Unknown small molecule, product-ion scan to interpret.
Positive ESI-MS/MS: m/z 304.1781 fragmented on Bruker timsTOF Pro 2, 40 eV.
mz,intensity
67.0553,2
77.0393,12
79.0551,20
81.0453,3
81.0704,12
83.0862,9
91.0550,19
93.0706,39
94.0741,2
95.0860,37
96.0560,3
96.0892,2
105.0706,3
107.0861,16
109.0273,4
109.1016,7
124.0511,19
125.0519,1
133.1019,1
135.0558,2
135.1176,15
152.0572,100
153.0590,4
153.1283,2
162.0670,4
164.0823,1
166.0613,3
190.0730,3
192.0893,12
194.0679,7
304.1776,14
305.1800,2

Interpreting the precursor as [M+H]+ gives M = 304.1781 - 1.0073, i.e. 303.1708 Da.
16 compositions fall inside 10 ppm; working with C15H21N5O2 (+4.3 ppm; RDBE 8).
My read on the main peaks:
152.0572 C5H6N5O+, loss of C10H16O
135.1176 C10H15+, loss of C5H7N5O2
107.0861 C8H11+, loss of C7H11N5O2
95.0860 C7H11+, loss of C8H11N5O2
93.0706 C7H9+, loss of C8H13N5O2
91.0550 C7H7+, loss of C8H15N5O2
79.0551 C6H7+, loss of C9H15N5O2
Possible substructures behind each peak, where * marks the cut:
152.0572 *n1cnc2c(nnn2C)c1=O
107.0861 *CC1(C*)CCCCC1
79.0551 *C1(*)CCCCC1
Correct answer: Cn1nnc2c(=O)n(CC3CC4(CCCCC4)CO3)cnc21 with formula C15H21N5O2
